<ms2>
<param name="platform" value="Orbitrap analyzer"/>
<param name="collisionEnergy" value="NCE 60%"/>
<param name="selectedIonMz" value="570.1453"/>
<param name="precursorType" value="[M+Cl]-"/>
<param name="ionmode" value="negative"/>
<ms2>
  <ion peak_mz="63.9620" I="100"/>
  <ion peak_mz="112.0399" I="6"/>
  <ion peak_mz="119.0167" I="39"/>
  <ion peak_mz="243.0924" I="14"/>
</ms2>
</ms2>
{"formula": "C23H29F4N3O5S", "precursor_ion": "C23H29ClF4N3O5S-", "fragments": "119.0167 C4H7O2S-, 112.0399 C5H6NO2-, 63.9620 O2S-", "rdbe": "9", "smiles": "CCC(NC(=O)C(CS(=O)(=O)CC1CC1)NC(c1ccc(F)cc1)C(F)(F)F)C(=O)C(=O)NC1CC1"}
